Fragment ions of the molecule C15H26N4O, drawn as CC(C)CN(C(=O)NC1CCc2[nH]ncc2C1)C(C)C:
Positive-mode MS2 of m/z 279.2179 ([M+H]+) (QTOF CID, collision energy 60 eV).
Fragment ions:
[121.0770, 100%],
[94.0663, 80%],
[77.0397, 39%],
[80.0508, 18%],
[104.0500, 15%],
[106.0536, 15%],
[93.0586, 11%],
[105.0465, 8%],
[119.0609, 8%],
[164.0830, 3%],
[78.0349, 3%],
[95.0613, 3%],
[92.0509, 3%],
[93.0457, 3%]
